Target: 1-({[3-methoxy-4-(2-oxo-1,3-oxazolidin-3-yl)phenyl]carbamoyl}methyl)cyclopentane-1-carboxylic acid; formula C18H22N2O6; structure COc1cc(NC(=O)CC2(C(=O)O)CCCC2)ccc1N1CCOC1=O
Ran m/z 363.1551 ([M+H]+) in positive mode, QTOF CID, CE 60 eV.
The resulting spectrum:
80.050 <67>  81.071 <115>(C6H9+)  92.051 <115>(C6H6N+)  93.059 <83>(C6H7N+)  94.066 <59>(C6H8N+)  106.066 <87>(C7H8N+)  107.061 <105>(C6H7N2+)  119.061 <70>(C7H7N2+)  120.069 <126>(C7H8N2+)  121.053 <73>(C7H7NO+)  134.050 <125>(C7H6N2O+)  135.056 <632>(C7H7N2O+)  136.077 <95>(C8H10NO+)  137.071 <104>(C7H9N2O+)  148.065 <197>(C8H8N2O+)  150.079 <65>(C8H10N2O+)  161.035 <683>(C8H5N2O2+)  163.088 <999>(C9H11N2O+)  191.081 <136>(C10H11N2O2+)  243.114 <126>(C14H15N2O2+)
Ion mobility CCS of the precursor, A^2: 192.2
